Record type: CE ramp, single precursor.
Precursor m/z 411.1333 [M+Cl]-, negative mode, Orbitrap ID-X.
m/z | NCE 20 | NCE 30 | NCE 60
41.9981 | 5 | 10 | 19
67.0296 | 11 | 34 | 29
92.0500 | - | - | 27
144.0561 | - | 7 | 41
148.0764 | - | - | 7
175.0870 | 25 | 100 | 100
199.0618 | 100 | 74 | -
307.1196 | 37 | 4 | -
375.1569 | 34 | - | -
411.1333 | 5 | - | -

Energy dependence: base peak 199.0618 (C10H7N4O-) at low CE -> 175.0870 (C10H11N2O-) at high CE.
{"fragments": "375.1569 C20H19N6O2-, 307.1196 C17H15N4O2-, 199.0618 C10H7N4O-, 175.0870 C10H11N2O-, 144.0561 C8H6N3-, 92.0500 C6H6N-, 67.0296 C3H3N2-, 41.9981 CNO-", "formula": "C20H20N6O2", "smiles": "O=C(NCc1cccnc1-n1ccnc1)Nc1cccc(C(=O)NC2CC2)c1"}
